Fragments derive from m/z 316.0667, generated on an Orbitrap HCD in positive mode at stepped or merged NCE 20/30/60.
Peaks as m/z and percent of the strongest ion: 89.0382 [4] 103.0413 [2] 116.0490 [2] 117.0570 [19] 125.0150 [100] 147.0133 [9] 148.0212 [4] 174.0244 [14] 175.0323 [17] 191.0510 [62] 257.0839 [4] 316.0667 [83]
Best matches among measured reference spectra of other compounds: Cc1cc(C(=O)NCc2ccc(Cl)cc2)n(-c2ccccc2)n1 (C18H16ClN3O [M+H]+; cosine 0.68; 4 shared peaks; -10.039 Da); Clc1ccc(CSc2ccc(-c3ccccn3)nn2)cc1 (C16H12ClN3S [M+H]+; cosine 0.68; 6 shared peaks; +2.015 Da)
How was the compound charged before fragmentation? [M+H]+
Formula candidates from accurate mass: C16H14ClN3S (-0.9 ppm), C14H16ClFNO2P (+1.0 ppm), C8H18ClN5O2S2 (+1.2 ppm); 28 CHNOPSFCl formulas within 5 ppm
Predicted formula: C16H14ClN3S
Can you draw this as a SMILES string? Nn1cc(-c2ccccc2)nc1SCc1ccccc1Cl
